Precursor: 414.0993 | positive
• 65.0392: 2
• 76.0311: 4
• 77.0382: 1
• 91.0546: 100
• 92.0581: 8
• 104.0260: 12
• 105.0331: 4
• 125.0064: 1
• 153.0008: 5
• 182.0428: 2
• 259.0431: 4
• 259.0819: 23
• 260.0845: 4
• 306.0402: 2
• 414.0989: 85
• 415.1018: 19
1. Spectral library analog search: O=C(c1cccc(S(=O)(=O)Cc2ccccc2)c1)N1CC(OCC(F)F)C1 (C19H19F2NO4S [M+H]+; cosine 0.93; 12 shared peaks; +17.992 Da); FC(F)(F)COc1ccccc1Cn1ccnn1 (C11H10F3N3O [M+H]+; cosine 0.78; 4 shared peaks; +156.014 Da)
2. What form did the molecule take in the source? [M+H]+
3. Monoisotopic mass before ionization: 413.0909
4. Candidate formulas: C14H22ClF2N5OS2 (-0.5 ppm), C17H21ClFN5S2 (+2.3 ppm), C19H18F3NO4S (+2.8 ppm), C25H19NOS2 (+2.9 ppm), C30H11N3 (-7.9 ppm); 217 CHNOPSFCl formulas within 10 ppm
5. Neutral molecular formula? C19H18F3NO4S
6. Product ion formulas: 153.0008 C7H5O2S+; 104.0260 C7H4O+; 91.0546 C7H7+; 76.0311 C6H4+
7. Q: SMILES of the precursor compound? c1(CS(=O)(=O)c2cccc(C(=O)N3CCC(O)(C(F)(F)F)C3)c2)ccccc1
8. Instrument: Bruker timsTOF Pro 2
9. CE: stepped 20/40/60 eV
10. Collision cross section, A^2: 189.3
